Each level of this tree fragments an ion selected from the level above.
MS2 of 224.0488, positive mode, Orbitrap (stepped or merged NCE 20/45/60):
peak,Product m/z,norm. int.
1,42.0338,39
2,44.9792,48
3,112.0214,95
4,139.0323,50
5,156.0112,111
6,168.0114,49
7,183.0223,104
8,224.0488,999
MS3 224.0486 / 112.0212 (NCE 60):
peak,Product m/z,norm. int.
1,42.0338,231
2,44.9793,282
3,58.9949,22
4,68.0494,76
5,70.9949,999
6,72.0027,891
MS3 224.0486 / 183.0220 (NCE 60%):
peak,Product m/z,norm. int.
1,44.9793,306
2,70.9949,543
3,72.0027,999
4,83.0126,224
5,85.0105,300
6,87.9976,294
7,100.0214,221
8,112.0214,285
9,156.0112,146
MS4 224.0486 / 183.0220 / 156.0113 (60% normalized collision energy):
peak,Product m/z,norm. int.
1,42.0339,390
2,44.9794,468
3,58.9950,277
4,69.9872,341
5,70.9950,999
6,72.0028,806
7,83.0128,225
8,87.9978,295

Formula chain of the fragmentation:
C9H10N3O2S+, minus C2H3N gives C7H7N2O2S+, minus CHN gives C6H6NO2S+
1. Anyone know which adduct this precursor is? [M+H]+
2. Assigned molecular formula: C9H9N3O2S
3. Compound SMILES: Cc1nc(-c2cnn(C)c2)sc1C(=O)O
